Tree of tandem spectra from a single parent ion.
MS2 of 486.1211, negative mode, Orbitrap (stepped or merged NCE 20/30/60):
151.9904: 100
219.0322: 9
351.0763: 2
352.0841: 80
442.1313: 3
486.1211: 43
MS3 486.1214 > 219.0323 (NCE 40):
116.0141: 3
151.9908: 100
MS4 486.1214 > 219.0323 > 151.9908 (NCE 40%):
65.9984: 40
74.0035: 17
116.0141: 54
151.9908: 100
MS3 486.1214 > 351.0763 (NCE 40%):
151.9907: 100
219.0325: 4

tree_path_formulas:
C27H21ClN3O4- -(C16H13NO3)-> C11H8ClN2O-
- Which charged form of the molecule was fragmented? [M-H]-
- Molecular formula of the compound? C27H22ClN3O4
- Structure, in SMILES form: Cn1nc(C(=O)N(Cc2ccccc2)Cc2ccc(C(=O)O)cc2)c2c1-c1cc(Cl)ccc1OC2
- Which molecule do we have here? Nidufexor
